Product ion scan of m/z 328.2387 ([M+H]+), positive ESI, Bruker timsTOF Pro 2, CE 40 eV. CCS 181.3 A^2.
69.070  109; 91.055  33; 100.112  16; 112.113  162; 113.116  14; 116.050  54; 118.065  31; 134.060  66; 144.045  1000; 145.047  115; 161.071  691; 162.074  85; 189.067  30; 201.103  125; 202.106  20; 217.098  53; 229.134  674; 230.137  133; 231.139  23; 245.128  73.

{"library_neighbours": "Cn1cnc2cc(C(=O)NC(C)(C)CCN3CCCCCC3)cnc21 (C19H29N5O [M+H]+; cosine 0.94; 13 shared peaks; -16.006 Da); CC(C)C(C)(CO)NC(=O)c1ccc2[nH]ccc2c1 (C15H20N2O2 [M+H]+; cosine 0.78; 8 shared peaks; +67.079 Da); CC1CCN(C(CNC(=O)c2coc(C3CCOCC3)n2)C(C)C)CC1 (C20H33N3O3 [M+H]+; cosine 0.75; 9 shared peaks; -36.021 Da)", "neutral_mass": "327.2311", "candidate_formulas": "C20H29N3O (+1.1 ppm), C15H29F4N3 (+5.1 ppm), C13H26FN9 (+5.8 ppm); 12 CHNOPSFCl formulas within 10 ppm", "formula": "C20H29N3O", "fragments": "229.134 C14H17N2O+; 201.103 C12H13N2O+; 161.071 C9H9N2O+; 144.045 C9H6NO+; 112.113 C7H14N+", "groups": "amide, tertiary amine, nitrile, benzene ring", "smiles": "CC(C)(CCN1CCCCCC1)NC(=O)c1cccc(CC#N)c1"}
